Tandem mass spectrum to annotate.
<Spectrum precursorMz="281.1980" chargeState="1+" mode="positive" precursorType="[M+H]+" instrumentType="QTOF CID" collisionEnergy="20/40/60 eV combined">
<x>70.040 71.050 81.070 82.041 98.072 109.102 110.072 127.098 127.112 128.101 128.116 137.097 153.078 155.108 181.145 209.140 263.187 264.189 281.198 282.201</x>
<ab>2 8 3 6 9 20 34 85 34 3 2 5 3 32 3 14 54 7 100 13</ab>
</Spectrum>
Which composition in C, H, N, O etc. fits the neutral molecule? C14H24N4O2
Identify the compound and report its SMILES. CCn1ncnc1CNC(=O)C1CCCOC1C(C)C
